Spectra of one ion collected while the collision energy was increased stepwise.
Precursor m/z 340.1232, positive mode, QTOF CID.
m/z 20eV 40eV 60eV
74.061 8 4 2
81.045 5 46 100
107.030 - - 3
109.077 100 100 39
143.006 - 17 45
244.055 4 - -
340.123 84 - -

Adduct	[M+H]+
Fragments	143.006 C7H5ClF+
Formula	C16H19ClFN3O2
Smiles	CCn1cc(CN(CCO)C(=O)Cc2c(F)cccc2Cl)cn1
